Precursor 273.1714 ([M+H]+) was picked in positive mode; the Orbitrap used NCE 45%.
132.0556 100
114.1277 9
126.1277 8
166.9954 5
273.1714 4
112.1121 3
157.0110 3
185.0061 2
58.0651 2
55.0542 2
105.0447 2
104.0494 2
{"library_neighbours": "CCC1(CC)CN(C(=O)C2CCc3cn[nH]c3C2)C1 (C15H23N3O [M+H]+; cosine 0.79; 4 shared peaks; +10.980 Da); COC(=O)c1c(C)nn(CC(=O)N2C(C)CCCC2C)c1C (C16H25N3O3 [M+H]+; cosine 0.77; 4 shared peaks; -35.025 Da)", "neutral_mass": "272.1637", "candidate_formulas": "C7H22ClFN8 (+0.5 ppm), C15H20N4O (+1.5 ppm), C12H21FN4O2 (-2.7 ppm), C15H28S2 (+3.2 ppm), C13H25N2O2P (-4.6 ppm)", "formula": "C15H20N4O", "precursor_ion": "C15H21N4O+", "fragments": "132.0556 C7H6N3+, 126.1277 C8H16N+, 114.1277 C7H16N+, 112.1121 C7H14N+", "groups": "amide; pyridine; pyrazole; long alkyl chain", "smiles": "O=C(Cn1ncc2cccnc21)N1CCCCCCC1"}
